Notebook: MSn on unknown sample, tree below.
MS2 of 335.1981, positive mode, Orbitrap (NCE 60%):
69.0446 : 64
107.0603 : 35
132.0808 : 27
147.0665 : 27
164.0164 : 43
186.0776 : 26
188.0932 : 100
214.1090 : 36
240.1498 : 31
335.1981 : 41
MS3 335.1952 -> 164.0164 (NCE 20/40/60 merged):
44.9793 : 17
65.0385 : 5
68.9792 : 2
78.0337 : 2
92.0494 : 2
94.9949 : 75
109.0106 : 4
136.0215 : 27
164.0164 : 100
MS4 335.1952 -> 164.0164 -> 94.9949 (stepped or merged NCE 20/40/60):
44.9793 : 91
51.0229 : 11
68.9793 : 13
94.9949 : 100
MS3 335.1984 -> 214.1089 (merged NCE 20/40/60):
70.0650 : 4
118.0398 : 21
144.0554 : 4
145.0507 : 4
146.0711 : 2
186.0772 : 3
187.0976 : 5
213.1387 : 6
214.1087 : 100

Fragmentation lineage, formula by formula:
C19H23N6+ -(C8H11N)-> C11H12N5+
ADDUCT: [M+H]+
FORMULA: C19H22N6
SMILES: Cc1ccc(C)c(N2CCN(c3cc(-n4ccnc4)ncn3)CC2)c1
